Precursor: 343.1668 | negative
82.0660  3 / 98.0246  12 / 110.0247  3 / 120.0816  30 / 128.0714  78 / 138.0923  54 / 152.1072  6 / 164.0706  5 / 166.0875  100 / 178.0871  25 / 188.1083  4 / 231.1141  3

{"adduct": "[M-H]-", "formula": "C19H24N2O4", "smiles": "Cc1cccc(N2CC(C(=O)NC3(C(=O)O)CCCC3)CC2=O)c1C", "instrument": "Bruker timsTOF Pro 2", "collision_energy": "40 eV", "ccs": "195.5"}
